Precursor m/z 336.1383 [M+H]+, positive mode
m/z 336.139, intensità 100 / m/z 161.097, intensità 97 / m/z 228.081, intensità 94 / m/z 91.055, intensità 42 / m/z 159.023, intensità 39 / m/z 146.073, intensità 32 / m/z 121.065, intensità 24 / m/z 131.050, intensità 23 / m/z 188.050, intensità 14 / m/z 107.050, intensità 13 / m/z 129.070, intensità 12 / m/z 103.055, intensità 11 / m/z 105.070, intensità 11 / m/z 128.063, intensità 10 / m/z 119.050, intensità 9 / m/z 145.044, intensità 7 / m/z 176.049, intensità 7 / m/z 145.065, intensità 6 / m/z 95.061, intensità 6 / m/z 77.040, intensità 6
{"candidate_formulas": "C16H21N3O3S (+2.0 ppm), C12H25F3NO2PS (+4.3 ppm), C11H21F4N3O2S (+5.9 ppm), C12H17N9OS (+10.0 ppm); 59 CHNOPSFCl formulas within 10 ppm", "formula": "C16H21N3O3S", "smiles": "COc1ccccc1C1CCCN1S(=O)(=O)c1cn(C)c(C)n1", "instrument": "Bruker timsTOF Pro 2", "collision_energy": "20/40/60 eV combined", "ccs": "171.2"}
